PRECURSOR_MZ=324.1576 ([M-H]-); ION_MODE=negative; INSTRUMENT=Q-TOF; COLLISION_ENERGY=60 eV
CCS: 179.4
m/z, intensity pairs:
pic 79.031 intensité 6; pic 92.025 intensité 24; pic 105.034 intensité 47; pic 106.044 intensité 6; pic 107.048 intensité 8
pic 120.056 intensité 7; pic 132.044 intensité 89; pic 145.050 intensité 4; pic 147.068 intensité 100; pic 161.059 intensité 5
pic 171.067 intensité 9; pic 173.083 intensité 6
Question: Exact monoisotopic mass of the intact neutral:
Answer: 325.1651
Question: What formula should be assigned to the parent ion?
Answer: C16H18N7O-
Question: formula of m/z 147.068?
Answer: C7H7N4-
Question: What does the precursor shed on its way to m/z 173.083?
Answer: C7H9N3O
Question: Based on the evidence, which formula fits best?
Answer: C16H19N7O
Question: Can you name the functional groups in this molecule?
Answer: lactam; aniline nitrogen; pyrazole
Question: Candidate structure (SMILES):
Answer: Cc1cc2c(NC3CC(=O)N(C)C3c3ccnn3C)nccn2n1
